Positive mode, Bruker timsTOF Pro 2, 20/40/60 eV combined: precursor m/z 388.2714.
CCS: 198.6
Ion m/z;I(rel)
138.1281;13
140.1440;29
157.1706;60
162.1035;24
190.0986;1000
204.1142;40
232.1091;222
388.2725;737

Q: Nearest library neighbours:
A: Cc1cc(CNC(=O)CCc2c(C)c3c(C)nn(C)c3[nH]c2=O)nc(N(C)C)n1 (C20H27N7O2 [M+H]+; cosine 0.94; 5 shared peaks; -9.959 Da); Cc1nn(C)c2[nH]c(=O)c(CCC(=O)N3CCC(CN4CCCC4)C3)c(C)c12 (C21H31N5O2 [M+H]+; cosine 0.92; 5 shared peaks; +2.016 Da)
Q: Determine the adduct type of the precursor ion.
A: [M+H]+
Q: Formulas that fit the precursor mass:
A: C16H36F3N5S (-0.6 ppm), C21H33N5O2 (+1.8 ppm), C18H37N5O2S (-6.9 ppm), C21H38FNO2S (+8.8 ppm), C13H34FN7O5 (+9.2 ppm); 20 CHNOPSFCl formulas within 10 ppm
Q: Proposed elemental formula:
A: C21H33N5O2
Q: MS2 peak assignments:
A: 232.1091 C12H14N3O2+; 190.0986 C10H12N3O+; 157.1706 C9H21N2+
Q: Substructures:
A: amide, tertiary amine, pyridine, pyrrolidine, pyrazole
Q: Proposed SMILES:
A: Cc1nn(C)c2[nH]c(=O)c(CCC(=O)NCC3CCN(CC(C)C)C3)c(C)c12
